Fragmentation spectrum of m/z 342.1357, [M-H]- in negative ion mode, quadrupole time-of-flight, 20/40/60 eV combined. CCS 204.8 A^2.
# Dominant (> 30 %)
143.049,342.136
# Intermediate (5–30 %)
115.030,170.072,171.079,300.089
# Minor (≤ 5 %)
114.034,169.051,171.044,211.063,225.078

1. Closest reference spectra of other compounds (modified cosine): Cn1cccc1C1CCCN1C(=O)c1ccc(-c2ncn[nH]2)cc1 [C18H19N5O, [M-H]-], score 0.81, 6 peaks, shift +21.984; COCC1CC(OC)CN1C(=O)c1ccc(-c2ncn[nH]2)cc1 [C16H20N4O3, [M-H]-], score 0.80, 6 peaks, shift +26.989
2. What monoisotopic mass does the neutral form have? 343.1433
3. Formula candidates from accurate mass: C20H17N5O (-1.0 ppm), C19H21NO5 (+2.9 ppm), C14H22ClN5O3 (+5.4 ppm), C13H22N5O4P (+5.9 ppm); 49 CHNOPSFCl formulas within 10 ppm
4. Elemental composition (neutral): C20H17N5O
5. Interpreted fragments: 300.089 C17H10N5O-; 225.078 C12H9N4O-; 211.063 C11H7N4O-; 143.049 C10H7O-
6. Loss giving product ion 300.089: C3H6
7. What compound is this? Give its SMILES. C=CCN(Cc1cccc(C#N)c1)C(=O)c1ccc(-c2ncn[nH]2)cc1
